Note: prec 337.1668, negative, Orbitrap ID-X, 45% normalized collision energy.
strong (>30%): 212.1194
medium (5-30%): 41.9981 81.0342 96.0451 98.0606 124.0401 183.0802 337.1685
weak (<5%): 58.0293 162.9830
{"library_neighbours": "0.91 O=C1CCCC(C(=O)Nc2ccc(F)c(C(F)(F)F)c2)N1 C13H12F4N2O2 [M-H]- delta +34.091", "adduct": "[M-H]-", "formula": "C19H22N4O2", "fragments": "212.1194 C13H14N3-; 183.0802 C11H9N3-; 124.0401 C6H6NO2-; 98.0606 C5H8NO-; 96.0451 C5H6NO-; 81.0342 C5H5O-; 58.0293 C2H4NO-; 41.9981 CNO-", "groups": "amide; lactam; benzene ring; imidazole", "smiles": "O=C1CCCC(C(=O)Nc2ccc(-c3ncc4n3CCCC4)cc2)N1"}
